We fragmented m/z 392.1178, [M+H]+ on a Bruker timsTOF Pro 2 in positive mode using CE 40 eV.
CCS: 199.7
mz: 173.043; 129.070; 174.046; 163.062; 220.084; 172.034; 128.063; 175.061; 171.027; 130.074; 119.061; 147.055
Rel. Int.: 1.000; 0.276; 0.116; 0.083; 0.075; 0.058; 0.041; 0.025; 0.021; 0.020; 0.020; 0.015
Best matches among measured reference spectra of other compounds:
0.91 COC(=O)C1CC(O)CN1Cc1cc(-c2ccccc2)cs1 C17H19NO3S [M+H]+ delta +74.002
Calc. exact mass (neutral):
391.1103
Possible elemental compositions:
C20H17N5O2S (+0.6 ppm), C20H14F5N3 (-0.7 ppm), C16H26Cl2F3NS (-2.5 ppm), C17H21N5O2S2 (-8.0 ppm); 140 CHNOPSFCl formulas within 10 ppm
Elemental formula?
C20H17N5O2S
Formula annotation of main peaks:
220.084 C9H10N5O2+; 173.043 C11H9S+; 172.034 C11H8S+; 163.062 C7H7N4O+
Groups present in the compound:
amide, benzene ring, thiophene
Identify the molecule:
N-[phenyl(thiophen-2-yl)methyl]-2-[4-(1H-1,2,3,4-tetrazol-1-yl)phenoxy]acetamide
Assigned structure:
O=C(COc1ccc(-n2cnnn2)cc1)NC(c1ccccc1)c1cccs1
